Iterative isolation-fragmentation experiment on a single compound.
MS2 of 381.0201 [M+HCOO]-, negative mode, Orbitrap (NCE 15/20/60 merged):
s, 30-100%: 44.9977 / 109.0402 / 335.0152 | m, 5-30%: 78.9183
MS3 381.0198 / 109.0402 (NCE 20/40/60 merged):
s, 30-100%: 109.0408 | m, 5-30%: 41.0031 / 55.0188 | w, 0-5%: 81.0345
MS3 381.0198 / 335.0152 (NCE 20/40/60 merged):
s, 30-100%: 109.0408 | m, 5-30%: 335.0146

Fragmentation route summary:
C14H14BrN4O4-, minus C9H9BrN2O3 gives C5H5N2O-
C14H14BrN4O4-, minus CH2O2 gives C13H12BrN4O2-
Formula: C13H13BrN4O2
Smiles: Cc1ccc(=O)n(CCNC(=O)c2cncc(Br)c2)n1
